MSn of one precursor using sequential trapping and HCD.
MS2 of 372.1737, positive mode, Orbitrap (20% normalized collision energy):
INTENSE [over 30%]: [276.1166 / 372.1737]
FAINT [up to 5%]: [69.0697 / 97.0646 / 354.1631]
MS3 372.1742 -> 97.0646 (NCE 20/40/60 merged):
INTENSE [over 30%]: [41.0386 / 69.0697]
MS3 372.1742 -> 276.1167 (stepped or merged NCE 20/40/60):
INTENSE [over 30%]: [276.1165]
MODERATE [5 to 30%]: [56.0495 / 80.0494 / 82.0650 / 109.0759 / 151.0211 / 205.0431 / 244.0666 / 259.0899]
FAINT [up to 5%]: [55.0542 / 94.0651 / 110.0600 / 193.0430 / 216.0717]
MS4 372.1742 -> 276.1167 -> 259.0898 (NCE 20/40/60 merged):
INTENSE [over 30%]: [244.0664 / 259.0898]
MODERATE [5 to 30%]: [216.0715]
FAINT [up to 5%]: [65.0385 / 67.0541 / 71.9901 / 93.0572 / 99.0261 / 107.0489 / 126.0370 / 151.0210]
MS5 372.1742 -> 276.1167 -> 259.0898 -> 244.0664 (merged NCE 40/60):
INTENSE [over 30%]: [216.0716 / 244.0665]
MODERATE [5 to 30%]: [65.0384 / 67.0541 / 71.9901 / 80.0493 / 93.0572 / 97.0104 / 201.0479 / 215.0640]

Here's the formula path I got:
C20H26N3O2S+ -(C14H17N3OS)-> C6H9O+
C20H26N3O2S+ -(C6H8O)-> C14H18N3OS+ -(H3N)-> C14H15N2OS+ -(CH3)-> C13H12N2OS+
adduct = [M+H]+
formula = C20H25N3O2S
smiles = c1cccc(-c2nnc(C3CCN(C(=O)C4CCCC4)CC3)s2)c1OC
